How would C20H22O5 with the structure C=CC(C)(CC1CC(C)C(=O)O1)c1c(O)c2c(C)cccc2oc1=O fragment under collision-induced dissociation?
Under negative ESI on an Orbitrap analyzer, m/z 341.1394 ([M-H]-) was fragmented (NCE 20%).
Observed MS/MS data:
intense	341.137 [C20H21O5-]
moderate	175.040 [C10H7O3-],229.086 [C14H13O3-],253.122 [C17H17O2-],297.148 [C19H21O3-]
faint	228.078 [C14H12O3-]
